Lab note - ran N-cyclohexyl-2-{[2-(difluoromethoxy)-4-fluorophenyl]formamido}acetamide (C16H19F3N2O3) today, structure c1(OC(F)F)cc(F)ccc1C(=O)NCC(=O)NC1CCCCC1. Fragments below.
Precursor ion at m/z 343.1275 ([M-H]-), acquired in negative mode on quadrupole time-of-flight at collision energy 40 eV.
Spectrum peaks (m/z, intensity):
74.0252,10% 111.0256,21%[C6H4FO-] 120.0261,9% 122.0410,12%[C7H5FN-] 136.0200,5%[C7H3FNO-] 150.0358,4%[C8H5FNO-] 155.1187,8%[C8H15N2O-] 168.0476,19% 181.0983,2%[C9H13N2O2-] 194.0239,3%
236.1090,10% 293.1321,100%[C15H18FN2O3-]
CCS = 177.1
